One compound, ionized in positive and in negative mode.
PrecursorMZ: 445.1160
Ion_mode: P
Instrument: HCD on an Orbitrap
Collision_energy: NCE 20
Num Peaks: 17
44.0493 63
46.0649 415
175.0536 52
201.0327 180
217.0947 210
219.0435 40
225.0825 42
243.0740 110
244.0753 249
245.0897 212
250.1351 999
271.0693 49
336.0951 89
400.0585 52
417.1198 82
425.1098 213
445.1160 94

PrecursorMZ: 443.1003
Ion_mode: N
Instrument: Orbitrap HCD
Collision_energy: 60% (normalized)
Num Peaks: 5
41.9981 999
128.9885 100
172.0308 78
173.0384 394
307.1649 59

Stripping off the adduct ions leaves 444.1087 from 445.1160 as [M+H]+, 444.1076 from 443.1003 as [M-H]-.
1. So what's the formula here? C18H19F3N4O4S
2. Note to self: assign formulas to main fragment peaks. from the [M+H]+ precursor, 425.1098 C18H19F2N4O4S+; 245.0897 C11H12F3N2O+; 244.0753 C9H14N3O3S+; 217.0947 C10H12F3N2+; 46.0649 C2H8N+
3. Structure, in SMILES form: N1CCN(C(=O)c2cc(S(=O)(=O)N(C)C)c[nH]2)C(c2ccc(C(F)(F)F)cc2)C1=O
